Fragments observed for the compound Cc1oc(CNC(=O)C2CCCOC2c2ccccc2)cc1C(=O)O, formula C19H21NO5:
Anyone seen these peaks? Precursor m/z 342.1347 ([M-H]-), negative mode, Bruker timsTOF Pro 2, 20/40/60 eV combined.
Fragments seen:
strong (>30%): 110.0617 [C6H8NO-] 342.1358 [C19H20NO5-]
medium (5-30%): 81.0227 [C4H3NO-] 204.1033 [C12H14NO2-] 268.1346 [C17H18NO2-] 298.1449 [C18H20NO3-]
weak (<5%): 108.0456 [C6H6NO-] 224.0713 [C14H10NO2-]
CCS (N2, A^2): 186.1
